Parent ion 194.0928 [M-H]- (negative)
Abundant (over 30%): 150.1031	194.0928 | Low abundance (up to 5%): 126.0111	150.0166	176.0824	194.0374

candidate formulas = C9H13N3O2 (-3.6 ppm)
formula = C9H13N3O2
fragments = 176.0824 C9H10N3O-; 150.1031 C8H12N3-
groups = carboxylic acid
smiles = O=C(O)C1CCC(c2ncn[nH]2)CC1
instrument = Orbitrap ID-X
collision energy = NCE 20%
